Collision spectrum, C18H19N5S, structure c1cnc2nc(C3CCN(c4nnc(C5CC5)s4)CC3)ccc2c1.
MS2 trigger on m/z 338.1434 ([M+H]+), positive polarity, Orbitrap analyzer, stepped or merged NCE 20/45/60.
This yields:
[131.0601, 2] = C8H7N2+
[168.0681, 8] = C11H8N2+
[169.0759, 7] = C11H9N2+
[171.0915, 11] = C11H11N2+
[181.0761, 4] = C12H9N2+
[182.0838, 5] = C12H10N2+
[183.0916, 2] = C12H11N2+
[195.0916, 6] = C13H11N2+
[197.1073, 59] = C13H13N2+
[256.0904, 3]
[338.1430, 100] = C18H20N5S+
